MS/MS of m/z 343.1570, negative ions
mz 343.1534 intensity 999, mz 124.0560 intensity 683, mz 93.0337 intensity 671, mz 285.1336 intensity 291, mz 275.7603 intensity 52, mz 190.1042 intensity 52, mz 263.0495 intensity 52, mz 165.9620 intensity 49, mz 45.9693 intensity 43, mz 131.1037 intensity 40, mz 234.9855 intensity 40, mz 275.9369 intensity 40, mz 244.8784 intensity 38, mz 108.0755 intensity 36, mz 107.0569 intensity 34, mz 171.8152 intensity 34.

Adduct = [M-H]-
Candidate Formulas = C18H21FN4O2 (-1.7 ppm), C19H25N2O2P (-3.2 ppm), C17H28O5S (-4.3 ppm), C16H26FN2O3P (-6.5 ppm), C10H26ClFN8S (-9.0 ppm); 52 CHNOPSFCl formulas within 10 ppm
Formula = C18H21FN4O2
Fragments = 190.1042 C12H13FN-, 124.0560 C7H7FN-, 93.0337 C6H5O-
Smiles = Cc1cc(F)cc(NC(=O)C2CCC(=O)N(C)C2c2cnn(C)c2)c1
Instrument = Bruker timsTOF Pro 2
Collision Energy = 20/40/60 eV combined
Ccs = 203.6
